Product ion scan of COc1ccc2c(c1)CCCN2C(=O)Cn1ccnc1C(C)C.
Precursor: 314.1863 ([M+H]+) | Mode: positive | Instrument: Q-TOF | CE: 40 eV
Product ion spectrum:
Major (> 30 %): 148.0765
Moderate (5–30 %): 133.0530; 173.0841; 176.0715; 176.1079; 314.1863
Minor (≤ 5 %): 96.0686; 111.0926; 117.0577; 145.0890; 151.0871; 161.0842; 162.0910
CCS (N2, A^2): 178.4
